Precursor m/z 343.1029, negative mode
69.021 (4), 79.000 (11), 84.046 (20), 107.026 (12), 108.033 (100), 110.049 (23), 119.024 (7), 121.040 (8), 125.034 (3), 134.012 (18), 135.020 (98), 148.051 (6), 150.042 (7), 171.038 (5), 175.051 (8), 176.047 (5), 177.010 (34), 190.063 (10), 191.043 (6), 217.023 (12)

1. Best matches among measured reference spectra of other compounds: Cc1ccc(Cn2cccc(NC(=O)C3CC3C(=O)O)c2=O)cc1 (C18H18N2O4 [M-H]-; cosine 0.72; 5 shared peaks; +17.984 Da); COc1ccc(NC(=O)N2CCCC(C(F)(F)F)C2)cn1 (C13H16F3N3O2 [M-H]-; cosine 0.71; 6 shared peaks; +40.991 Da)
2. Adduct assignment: [M-H]-
3. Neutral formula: C14H15F3N4O3
4. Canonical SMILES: c1cc(OCC(F)(F)F)ncc1NC(=O)N(C)c1c(C)noc1C
5. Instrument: Bruker timsTOF Pro 2
6. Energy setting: 40 eV
7. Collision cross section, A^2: 180.8
